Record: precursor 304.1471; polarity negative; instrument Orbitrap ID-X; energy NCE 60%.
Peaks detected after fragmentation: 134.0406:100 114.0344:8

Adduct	[M-H]-
Formula	C16H20FN3O2
Smiles	O=C(NCCCN1CCOCC1)c1cc2cc(F)ccc2[nH]1
